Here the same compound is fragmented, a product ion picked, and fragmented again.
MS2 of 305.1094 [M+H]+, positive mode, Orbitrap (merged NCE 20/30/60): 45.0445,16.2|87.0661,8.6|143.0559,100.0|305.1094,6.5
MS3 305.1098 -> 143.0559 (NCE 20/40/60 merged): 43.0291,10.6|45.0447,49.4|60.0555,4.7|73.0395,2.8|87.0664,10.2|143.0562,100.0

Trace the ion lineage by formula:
C10H17N4O7+ -(C6H10O5)-> C4H7N4O2+
Chemical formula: C10H16N4O7
Any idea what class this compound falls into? Organic oxygen compounds / Organooxygen compounds
What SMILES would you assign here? Nc1nc(=O)c(OC2OC(CO)C(O)C(O)C2O)c(N)[nH]1
Substance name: Vicine
